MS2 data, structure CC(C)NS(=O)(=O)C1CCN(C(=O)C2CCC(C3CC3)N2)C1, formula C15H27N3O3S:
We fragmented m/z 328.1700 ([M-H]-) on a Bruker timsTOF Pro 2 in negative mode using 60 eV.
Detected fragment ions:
peak_mz, Relative intensity, assignment
63.9628, 100, O2S-
105.9960, 8, C2H4NO2S-
122.0267, 11, C3H8NO2S-
Collision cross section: 183.2
